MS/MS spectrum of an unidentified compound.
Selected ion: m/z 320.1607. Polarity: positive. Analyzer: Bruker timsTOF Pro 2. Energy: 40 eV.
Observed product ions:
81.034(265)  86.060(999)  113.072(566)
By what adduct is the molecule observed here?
[M+H]+
What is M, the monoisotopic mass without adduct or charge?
319.1532
What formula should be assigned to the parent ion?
C16H22N3O4+
Which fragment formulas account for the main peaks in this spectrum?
113.072 C5H9N2O+, 86.060 C4H8NO+, 81.034 C5H5O+
The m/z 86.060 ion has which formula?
C4H8NO+
Which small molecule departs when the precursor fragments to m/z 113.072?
C11H13NO3
Neutral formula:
C16H21N3O4
Ring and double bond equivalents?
8
Contained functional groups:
amide, morpholine, furan
Structure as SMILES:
CC(C)c1nnc(C2COCCN2C(=O)CCc2ccco2)o1
Library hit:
3-(furan-2-yl)-1-{3-[5-(propan-2-yl)-1,3,4-oxadiazol-2-yl]morpholin-4-yl}propan-1-one
